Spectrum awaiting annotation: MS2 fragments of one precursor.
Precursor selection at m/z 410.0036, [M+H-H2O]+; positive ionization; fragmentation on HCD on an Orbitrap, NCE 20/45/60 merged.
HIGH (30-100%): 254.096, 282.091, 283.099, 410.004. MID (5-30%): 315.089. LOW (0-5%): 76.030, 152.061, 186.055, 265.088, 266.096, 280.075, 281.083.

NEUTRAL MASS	427.0069
FRAGMENTS	283.099 C20H13NO+; 282.091 C20H12NO+; 254.096 C19H12N+
FORMULA	C20H14INO2
RDBE	14
SMILES	O=C1c2ccccc2C(O)(c2ccccc2)N1c1ccc(I)cc1
